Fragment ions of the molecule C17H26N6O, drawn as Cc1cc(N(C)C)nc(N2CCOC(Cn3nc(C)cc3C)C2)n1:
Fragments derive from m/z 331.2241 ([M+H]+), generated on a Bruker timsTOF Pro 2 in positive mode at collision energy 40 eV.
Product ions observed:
109.0766   62 (C6H9N2+), 135.0921   263 (C8H11N2+), 136.0888   98 (C7H10N3+),
153.1028   1000 (C8H13N2O+), 165.1137   23 (C8H13N4+), 177.1142   26 (C9H13N4+),
179.1297   867 (C9H15N4+), 191.1301   142 (C10H15N4+), 193.1457   27 (C10H17N4+),
197.1404   74 (C9H17N4O+), 206.0815   40, 207.0876   22,
235.1561   191 (C12H19N4O+), 331.2251   59 (C17H27N6O+)
